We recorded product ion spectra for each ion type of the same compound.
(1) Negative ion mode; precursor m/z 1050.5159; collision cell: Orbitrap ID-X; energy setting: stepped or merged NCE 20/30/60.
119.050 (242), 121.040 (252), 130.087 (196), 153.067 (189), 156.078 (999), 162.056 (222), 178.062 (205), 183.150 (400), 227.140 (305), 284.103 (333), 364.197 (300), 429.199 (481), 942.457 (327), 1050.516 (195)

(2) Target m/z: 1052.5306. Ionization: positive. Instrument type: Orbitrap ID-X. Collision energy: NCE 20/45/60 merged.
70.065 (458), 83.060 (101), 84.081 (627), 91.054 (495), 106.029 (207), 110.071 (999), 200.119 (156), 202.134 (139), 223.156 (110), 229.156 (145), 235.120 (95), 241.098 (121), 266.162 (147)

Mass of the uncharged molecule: 1051.5232 from 1050.5159 as [M-H]-; 1051.5233 from 1052.5306 as [M+H]+.
FORMULA: C52H69N13O11
FRAGMENTS: from the [M-H]- precursor, 942.457 C45H60N13O10-, 284.103 C15H14N3O3-, 227.140 C11H19N2O3-, 183.150 C10H19N2O-, 121.040 C6H5N2O-
CLASS: Amino acids, peptides, and analogues
SMILES: CCC(C)C(NC(=O)C1CCCN1C(=O)C(Cc1cnc[nH]1)NC(=O)C(CCCCNC(=O)C(CCCN=C(N)N)NC(=O)OCc1ccccc1)NC(=O)C(Cc1ccc(O)cc1)NC(=O)c1cccnc1)C(=O)O
